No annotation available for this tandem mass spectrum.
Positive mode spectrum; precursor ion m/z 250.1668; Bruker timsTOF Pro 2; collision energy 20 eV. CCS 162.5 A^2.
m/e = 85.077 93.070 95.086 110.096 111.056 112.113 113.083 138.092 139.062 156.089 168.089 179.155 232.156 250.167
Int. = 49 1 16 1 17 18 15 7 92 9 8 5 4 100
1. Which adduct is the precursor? [M+H]+
2. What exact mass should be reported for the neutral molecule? 249.1590
3. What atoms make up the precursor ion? C12H20N5O+
4. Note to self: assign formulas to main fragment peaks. 139.062 C5H7N4O+, 112.113 C7H14N+, 111.056 C5H7N2O+, 95.086 C7H11+, 85.077 C4H9N2+
5. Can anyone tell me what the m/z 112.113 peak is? C7H14N+
6. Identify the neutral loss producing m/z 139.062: C7H13N
7. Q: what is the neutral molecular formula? C12H19N5O
8. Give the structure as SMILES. Cc1c(NC(=O)NCC2CC=CCC2)nnn1C
9. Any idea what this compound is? 1-[(cyclohex-3-en-1-yl)methyl]-3-(1,5-dimethyl-1H-1,2,3-triazol-4-yl)urea
